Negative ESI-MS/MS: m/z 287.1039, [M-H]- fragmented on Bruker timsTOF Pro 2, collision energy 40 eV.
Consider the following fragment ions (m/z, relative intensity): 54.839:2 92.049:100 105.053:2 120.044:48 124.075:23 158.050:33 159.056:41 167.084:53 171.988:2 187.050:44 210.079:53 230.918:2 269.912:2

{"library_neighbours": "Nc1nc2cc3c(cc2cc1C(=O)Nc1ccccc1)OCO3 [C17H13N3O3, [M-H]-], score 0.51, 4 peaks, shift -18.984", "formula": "C15H16N2O4", "precursor_ion": "C15H15N2O4-", "smiles": "CC(C)(C)c1nc(C(=O)Nc2cccc(C(=O)O)c2)co1"}
